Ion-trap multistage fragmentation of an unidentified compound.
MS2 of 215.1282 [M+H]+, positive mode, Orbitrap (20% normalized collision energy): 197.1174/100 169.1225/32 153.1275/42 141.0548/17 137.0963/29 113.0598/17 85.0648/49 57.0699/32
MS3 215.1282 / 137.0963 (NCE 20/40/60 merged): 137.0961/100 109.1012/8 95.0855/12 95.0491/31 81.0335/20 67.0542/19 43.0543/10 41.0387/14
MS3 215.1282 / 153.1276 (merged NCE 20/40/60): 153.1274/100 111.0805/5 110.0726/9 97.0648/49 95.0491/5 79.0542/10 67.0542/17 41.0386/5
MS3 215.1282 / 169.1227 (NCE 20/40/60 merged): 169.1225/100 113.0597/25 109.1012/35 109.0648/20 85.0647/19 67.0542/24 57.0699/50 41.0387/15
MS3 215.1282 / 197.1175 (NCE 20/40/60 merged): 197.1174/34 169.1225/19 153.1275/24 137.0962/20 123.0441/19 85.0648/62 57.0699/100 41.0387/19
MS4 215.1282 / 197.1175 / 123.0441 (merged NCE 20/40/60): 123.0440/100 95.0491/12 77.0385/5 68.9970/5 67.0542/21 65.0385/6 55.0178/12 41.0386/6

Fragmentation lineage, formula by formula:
C11H19O4+, minus C2H6O3 gives C9H13O+
C11H19O4+, minus CH2O3 gives C10H17O+
C11H19O4+, minus CH2O2 gives C10H17O2+
C11H19O4+, minus H2O gives C11H17O3+, minus C4H10O gives C7H7O2+
formula: C11H18O4
name: Pestalotin
smiles: CCCCC(O)C1CC(OC)=CC(=O)O1
main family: Amphisphaeriaceae
